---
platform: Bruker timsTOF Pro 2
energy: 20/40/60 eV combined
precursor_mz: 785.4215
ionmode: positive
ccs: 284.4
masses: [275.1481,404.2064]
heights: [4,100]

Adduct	[2M+Na]+
Formula	C21H27N5O2
Smiles	COCCN1C(=O)CC(CNCc2cccc3cc[nH]c23)C1c1cnn(C)c1
